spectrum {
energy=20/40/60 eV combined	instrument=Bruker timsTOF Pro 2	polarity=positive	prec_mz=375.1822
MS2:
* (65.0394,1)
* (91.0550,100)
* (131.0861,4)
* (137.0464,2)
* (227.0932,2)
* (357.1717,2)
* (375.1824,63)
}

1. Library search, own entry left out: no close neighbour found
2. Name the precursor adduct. [M+H]+
3. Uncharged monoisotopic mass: 374.1743
4. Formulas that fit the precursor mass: C22H22N4O2 (+1.7 ppm), C20H32Cl2O2 (-8.0 ppm), C15H29ClF2N2O4 (-9.3 ppm); 81 CHNOPSFCl formulas within 10 ppm
5. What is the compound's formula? C22H22N4O2
6. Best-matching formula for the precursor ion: C22H23N4O2+
7. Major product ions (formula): 131.0861 C10H11+, 91.0550 C7H7+
8. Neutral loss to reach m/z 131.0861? C12H12N4O2
9. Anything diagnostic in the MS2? 91.0550 = benzyl/tropylium
10. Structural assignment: O=c1c2cnn(Cc3ccccc3)c2ncn1CC(O)CCc1ccccc1
